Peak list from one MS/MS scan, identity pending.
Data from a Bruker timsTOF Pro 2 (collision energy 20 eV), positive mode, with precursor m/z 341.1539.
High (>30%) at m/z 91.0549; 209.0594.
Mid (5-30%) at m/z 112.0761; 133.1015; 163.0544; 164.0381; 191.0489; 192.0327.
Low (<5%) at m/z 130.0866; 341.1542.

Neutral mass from [M+H]+: 341.1539 - 1.0073 = 340.1466 Da.
Formula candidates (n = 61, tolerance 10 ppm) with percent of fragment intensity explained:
C14H18F2N6O2 +2.0 ppm, 100%
C16H24N2O4S +2.8 ppm, 100%
C17H17FN6O +5.4 ppm, 98%
NOTE: C16H24N2O4S and C14H18F2N6O2 tie on coverage -> reporting C16H24N2O4S (+2.8 ppm, RDBE 6)
Candidate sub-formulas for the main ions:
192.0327 C6H10NO4S+, loss of C10H15N
164.0381 C5H10NO3S+, loss of C11H15NO
133.1015 C10H13+, loss of C6H12N2O4S
130.0866 C6H12NO2+, loss of C10H13NO2S
112.0761 C6H10NO+, loss of C10H15NO3S
91.0549 C7H7+, loss of C9H18N2O4S; benzyl/tropylium
Pieces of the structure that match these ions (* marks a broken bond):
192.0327 *S(=O)(=O)N1CCC(C(=O)O)CC1
133.1015 *C(CCC)c1ccccc1
130.0866 *N1CCC(C(=O)O)CC1
112.0761 *C(=O)C1CCN(*)CC1
Compound: CCCC(NS(=O)(=O)N1CCC(C(=O)O)CC1)c1ccccc1; Formula: C16H24N2O4S
